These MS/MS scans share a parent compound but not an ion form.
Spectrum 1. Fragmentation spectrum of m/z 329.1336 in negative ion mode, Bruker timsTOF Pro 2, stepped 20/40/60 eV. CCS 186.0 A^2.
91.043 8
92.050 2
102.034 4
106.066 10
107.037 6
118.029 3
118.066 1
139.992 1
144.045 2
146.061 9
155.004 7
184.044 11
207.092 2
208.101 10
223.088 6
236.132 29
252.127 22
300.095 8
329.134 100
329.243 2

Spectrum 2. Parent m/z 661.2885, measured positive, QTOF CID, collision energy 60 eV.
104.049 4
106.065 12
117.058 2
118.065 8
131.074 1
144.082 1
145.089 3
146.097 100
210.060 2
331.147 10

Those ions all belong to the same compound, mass 330.1409 from 329.1336 as [M-H]-, 330.1406 from 661.2885 as [2M+H]+.
FORMULA: C18H22N2O2S
FRAGMENTS: from the [M-H]- precursor, 300.095 C16H16N2O2S-; 236.132 C16H16N2-; 208.101 C14H12N2-; 184.044 C8H10NO2S-; 106.066 C7H8N-
SMILES: CCS(=O)(=O)c1ccc(NC2CCN(c3ccccc3)C2)cc1
